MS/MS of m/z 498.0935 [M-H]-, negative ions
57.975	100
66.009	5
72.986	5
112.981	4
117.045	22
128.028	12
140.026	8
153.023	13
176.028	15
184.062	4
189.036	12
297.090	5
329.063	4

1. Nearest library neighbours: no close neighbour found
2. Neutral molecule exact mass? 499.1016
3. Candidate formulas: C22H22ClN7OS2 (-1.6 ppm), C32H15F2NO3 (-2.5 ppm), C20H22ClF4NO7 (-2.6 ppm), C17H26Cl2F3NO8 (+4.0 ppm); 231 CHNOPSFCl formulas within 5 ppm
4. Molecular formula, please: C22H22ClN7OS2
5. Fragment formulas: 329.063 C16H14ClN4S-; 112.981 C3HN2OS-; 57.975 CNS-
6. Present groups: amide, aniline nitrogen, thioether, benzene ring, aryl chloride
7. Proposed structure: CCc1nnc(NC(=O)CSc2nnc(CNc3ccc(C)c(Cl)c3)n2-c2ccccc2)s1
8. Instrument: Orbitrap ID-X
9. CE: NCE 60%
